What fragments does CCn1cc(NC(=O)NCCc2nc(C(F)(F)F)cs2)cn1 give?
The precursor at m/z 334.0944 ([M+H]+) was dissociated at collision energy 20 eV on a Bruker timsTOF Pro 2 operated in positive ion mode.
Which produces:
197.0363 999 C6H8F3N2S+
223.0155 846 C7H6F3N2OS+
112.0878 770 C5H10N3+
334.0956 288 C12H15F3N5OS+
138.0670 229 C6H8N3O+
168.0097 209 C5H5F3NS+
180.0097 189 C6H5F3NS+
155.0936 67 C6H11N4O+
CCS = 172.8
